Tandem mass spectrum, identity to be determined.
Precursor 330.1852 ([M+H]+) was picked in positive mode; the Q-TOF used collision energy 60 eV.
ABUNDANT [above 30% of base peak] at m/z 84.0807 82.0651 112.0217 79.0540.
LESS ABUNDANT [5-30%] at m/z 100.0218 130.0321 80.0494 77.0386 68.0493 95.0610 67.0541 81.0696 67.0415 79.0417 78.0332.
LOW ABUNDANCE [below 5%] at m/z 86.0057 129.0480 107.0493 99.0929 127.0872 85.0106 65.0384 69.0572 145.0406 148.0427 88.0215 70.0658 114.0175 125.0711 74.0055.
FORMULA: C15H27N3O3S
GROUPS: sulfonamide, urea, piperidine, alkyne
SMILES: C#CC(NC(=O)NC1CCN(S(=O)(=O)C(C)C)CC1)C(C)C
